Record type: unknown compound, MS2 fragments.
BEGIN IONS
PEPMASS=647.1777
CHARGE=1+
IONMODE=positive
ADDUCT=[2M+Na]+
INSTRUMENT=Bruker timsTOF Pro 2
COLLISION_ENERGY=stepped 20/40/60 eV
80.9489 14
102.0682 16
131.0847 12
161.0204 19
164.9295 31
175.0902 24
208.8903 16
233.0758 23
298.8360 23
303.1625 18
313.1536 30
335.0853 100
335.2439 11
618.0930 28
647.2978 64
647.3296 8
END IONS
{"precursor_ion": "C28H34F2N4NaO6S2+", "formula": "C14H17FN2O3S", "rdbe": "7", "groups": "nitrile; sulfonamide; benzene ring; morpholine; aryl fluoride", "smiles": "CCC1CN(S(=O)(=O)c2cccc(F)c2C#N)CC(C)O1"}
